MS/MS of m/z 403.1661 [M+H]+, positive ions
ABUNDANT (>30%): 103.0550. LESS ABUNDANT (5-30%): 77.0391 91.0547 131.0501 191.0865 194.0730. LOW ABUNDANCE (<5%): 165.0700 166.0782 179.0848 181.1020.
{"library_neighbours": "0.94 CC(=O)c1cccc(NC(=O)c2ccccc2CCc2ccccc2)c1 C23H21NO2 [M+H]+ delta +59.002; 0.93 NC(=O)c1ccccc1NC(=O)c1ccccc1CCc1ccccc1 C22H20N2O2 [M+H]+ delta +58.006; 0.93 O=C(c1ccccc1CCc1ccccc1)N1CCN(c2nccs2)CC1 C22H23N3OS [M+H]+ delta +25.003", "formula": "C24H22N2O4", "precursor_ion": "C24H23N2O4+", "fragments": "191.0865 C15H11+, 131.0501 C9H7O+, 103.0550 C8H7+, 91.0547 C7H7+, 77.0391 C6H5+", "smiles": "O=C(O)CNC(=O)c1ccc(NC(=O)c2ccccc2CCc2ccccc2)cc1", "instrument": "Bruker timsTOF Pro 2", "collision_energy": "60 eV", "ccs": "204.5"}
